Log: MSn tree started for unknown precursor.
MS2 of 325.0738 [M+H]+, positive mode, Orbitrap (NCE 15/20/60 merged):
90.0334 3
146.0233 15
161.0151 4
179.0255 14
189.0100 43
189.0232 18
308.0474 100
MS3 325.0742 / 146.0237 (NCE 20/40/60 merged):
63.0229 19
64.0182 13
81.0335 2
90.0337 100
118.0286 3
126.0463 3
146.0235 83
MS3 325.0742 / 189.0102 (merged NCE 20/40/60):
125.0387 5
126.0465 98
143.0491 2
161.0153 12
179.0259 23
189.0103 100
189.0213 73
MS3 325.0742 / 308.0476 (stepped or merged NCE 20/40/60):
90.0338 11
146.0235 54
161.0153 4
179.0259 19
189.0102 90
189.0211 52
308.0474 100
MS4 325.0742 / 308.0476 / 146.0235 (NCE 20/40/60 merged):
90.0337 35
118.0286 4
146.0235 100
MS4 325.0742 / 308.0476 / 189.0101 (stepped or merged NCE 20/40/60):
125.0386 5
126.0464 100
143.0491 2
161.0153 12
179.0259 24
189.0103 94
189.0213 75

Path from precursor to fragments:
C18H14ClN2O2+, minus C10H10ClN gives C8H4NO2+
C18H14ClN2O2+, minus C7H8N2O gives C11H6ClO+
C18H14ClN2O2+, minus H3N gives C18H11ClNO2+, minus C10H7Cl gives C8H4NO2+
C18H14ClN2O2+, minus H3N gives C18H11ClNO2+, minus C7H5NO gives C11H6ClO+
formula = C18H13ClN2O2
smiles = NC(=O)c1ccccc1NC(=O)c1cccc2c(Cl)cccc12
